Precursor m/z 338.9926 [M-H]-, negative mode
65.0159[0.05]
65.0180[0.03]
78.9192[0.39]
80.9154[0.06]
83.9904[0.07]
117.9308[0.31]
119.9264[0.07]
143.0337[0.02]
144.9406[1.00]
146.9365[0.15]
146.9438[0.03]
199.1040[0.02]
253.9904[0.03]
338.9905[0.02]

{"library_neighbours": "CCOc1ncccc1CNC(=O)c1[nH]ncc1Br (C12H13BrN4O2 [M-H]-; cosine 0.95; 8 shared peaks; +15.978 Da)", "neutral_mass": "339.9993", "formula": "C12H13BrN4OS", "smiles": "O=C(NC1(c2nccs2)CCCC1)c1[nH]ncc1Br", "instrument": "Bruker timsTOF Pro 2", "collision_energy": "40 eV", "ccs": "170.3"}
